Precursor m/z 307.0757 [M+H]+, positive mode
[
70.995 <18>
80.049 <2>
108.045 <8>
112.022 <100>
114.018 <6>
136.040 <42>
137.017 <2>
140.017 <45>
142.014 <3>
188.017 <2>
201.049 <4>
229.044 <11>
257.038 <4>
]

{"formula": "C14H14N2O4S", "rdbe": "9", "groups": "ester; amide; phenol; methoxy; benzene ring; thiazole", "smiles": "COC(=O)c1cccc(NC(=O)Cc2csc(C)n2)c1O", "name": "methyl 2-hydroxy-3-[2-(2-methyl-1,3-thiazol-4-yl)acetamido]benzoate", "instrument": "Bruker timsTOF Pro 2", "collision_energy": "40 eV", "ccs": "171.9"}
